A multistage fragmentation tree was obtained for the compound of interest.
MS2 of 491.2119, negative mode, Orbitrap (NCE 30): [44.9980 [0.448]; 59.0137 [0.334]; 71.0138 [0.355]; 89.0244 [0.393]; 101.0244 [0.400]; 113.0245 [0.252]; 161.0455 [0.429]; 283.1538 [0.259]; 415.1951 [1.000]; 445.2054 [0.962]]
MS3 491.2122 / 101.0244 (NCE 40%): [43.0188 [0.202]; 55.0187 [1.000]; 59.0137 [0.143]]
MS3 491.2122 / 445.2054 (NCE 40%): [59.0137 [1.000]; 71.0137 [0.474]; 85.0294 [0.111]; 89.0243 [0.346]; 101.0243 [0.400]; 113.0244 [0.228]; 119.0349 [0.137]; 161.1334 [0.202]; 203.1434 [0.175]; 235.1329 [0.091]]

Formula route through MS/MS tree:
C22H35O12-, minus C18H30O9 gives C4H5O3-
C22H35O12-, minus CH2O2 gives C21H33O10-
Which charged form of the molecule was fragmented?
[M+HCOO]-
What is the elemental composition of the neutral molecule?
C21H34O10
Best-matching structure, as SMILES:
CC(=O)C1CC(C(C)(C)OC2OC(CO)C(O)C(O)C2O)CCC2(CO)OC(=O)CC12
